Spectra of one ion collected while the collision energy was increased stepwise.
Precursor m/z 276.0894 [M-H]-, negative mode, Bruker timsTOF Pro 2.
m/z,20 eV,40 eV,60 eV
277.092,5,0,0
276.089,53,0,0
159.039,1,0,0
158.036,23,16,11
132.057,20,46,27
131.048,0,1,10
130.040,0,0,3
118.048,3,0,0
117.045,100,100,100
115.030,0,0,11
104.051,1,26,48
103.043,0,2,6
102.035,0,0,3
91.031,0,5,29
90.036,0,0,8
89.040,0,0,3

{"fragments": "158.036 C8H4N3O-, 132.057 C7H6N3-, 117.045 C7H5N2-, 115.030 C7H3N2-", "formula": "C15H11N5O", "smiles": "c12ccc(NC(=O)c3cnn4ccccc34)cc1n[nH]c2"}
